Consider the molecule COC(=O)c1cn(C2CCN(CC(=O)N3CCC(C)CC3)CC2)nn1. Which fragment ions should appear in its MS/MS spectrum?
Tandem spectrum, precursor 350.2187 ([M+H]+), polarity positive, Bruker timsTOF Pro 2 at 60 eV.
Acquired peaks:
# >30%
96.0813 [C6H10N+] / 98.0967 [C6H12N+] / 112.1125 [C7H14N+]
# 5-30%
70.0652 [C4H8N+] / 80.0498 [C5H6N+] / 82.0657 [C5H8N+] / 94.0653 [C6H8N+] / 100.1124 [C6H14N+]
CCS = 196.9
